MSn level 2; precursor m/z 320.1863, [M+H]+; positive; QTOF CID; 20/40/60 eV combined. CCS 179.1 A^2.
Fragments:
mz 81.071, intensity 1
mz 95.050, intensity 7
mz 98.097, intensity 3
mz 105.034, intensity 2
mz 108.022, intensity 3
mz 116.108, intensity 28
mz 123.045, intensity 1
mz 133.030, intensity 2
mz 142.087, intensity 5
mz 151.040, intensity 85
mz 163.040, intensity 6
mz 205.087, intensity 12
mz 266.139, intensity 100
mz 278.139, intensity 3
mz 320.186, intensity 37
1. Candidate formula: C18H25NO4
2. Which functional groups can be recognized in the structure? amide; alcohol; methoxy; benzene ring; piperidine
3. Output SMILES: COc1ccc(C(=O)N2CCC(CO)CC2)c(OCC2CC2)c1
4. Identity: {1-[2-(cyclopropylmethoxy)-4-methoxybenzoyl]piperidin-4-yl}methanol
